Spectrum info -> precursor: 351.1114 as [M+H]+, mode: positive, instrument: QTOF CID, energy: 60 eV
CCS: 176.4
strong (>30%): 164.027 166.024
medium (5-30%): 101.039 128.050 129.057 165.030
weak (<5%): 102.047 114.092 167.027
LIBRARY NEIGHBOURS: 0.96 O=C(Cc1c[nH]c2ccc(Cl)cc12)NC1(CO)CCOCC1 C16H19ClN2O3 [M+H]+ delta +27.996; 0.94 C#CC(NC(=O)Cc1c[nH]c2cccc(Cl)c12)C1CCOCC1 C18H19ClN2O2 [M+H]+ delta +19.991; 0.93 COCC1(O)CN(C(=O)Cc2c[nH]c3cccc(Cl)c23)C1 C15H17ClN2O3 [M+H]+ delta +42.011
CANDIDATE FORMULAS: C17H19ClN2O4 (+2.3 ppm), C20H18ClF3 (-2.3 ppm), C21H13F3N2 (+3.0 ppm), C11H20F2O10 (+4.8 ppm), C12H25ClFO6P (-5.7 ppm); 106 CHNOPSFCl formulas within 10 ppm
FORMULA: C17H19ClN2O4
GROUPS: carboxylic acid; amide; benzene ring; indole; aryl chloride
SMILES: O=C(Cc1c[nH]c2ccc(Cl)cc12)NC(C(=O)O)C1CCCOC1
